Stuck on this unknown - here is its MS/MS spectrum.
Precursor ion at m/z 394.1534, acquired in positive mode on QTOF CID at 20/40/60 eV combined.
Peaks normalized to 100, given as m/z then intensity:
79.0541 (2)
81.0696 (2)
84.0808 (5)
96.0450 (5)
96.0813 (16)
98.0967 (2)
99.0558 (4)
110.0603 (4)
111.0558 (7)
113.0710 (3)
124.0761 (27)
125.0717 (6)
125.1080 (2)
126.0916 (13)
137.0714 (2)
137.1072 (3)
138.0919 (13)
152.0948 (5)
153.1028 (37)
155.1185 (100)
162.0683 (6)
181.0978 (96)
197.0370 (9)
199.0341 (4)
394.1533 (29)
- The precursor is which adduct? [M+H]+
- Determine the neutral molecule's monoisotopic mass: 393.1455
- Elemental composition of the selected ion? C19H25ClN3O4+
- MS2 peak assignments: 197.0370 C10H10ClO2+, 181.0978 C9H13N2O2+, 155.1185 C8H15N2O+, 153.1028 C8H13N2O+, 138.0919 C8H12NO+, 126.0916 C7H12NO+, 124.0761 C7H10NO+, 96.0813 C6H10N+
- Which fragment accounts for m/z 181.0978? C9H13N2O2+
- What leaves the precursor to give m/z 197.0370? C9H15N3O2
- Any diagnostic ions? 84.0808 = tetrahydropyridinium (piperidine type)
- Based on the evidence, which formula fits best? C19H24ClN3O4
- Unsaturation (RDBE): 9
- Functional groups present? lactam, urea, benzene ring, piperidine, aryl chloride
- Structure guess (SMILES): CN1CC2C(CCCN2C(=O)NCCc2cc(Cl)c3c(c2)OCCO3)C1=O
